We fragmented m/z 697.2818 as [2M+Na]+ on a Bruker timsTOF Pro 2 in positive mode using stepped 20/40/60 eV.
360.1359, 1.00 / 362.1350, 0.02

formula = C16H23N3O3S
